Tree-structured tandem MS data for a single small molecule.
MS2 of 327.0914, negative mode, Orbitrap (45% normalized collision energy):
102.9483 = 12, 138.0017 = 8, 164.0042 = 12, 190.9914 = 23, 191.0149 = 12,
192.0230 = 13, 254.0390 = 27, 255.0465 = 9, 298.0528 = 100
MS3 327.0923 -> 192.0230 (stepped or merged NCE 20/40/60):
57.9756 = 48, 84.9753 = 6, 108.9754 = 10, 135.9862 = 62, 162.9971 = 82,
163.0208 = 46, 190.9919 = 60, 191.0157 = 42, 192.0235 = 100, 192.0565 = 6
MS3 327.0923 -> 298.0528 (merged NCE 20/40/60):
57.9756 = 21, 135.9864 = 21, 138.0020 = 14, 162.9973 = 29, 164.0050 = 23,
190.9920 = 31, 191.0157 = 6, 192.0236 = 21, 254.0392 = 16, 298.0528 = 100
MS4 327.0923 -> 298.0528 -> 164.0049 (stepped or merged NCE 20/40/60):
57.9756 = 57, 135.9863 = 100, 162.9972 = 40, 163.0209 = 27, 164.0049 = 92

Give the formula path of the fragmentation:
C16H15N4O2S- -(C2H5)-> C14H10N4O2S- -(C7H6N2O)-> C7H4N2OS-
ADDUCT	[M-H]-
FORMULA	C16H16N4O2S
SMILES	c1(OCC)ccc2nc(NC(=O)c3ncnc(C)c3C)sc2c1
